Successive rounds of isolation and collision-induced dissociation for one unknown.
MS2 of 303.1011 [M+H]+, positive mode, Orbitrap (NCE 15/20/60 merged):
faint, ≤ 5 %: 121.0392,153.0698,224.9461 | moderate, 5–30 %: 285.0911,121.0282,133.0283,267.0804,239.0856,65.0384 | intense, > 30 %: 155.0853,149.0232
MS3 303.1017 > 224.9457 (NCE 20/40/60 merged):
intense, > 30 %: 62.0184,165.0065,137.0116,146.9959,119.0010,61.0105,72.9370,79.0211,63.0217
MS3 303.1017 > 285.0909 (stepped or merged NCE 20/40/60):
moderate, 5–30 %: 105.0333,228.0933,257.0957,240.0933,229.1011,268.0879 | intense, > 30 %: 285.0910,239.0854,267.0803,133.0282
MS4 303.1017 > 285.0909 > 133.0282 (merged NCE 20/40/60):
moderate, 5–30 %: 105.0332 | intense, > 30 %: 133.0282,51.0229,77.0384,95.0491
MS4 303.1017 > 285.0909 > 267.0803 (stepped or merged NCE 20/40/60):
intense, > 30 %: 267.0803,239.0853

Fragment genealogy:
C20H15O3+ -(H2O)-> C20H13O2+ -(C12H8)-> C8H5O2+
C20H15O3+ -(H2O)-> C20H13O2+ -(H2O)-> C20H11O+
FORMULA: C20H14O3
SMILES: c1ccc(C(=O)c2ccc3c4c(cccc24)CC3)c(C(=O)O)c1
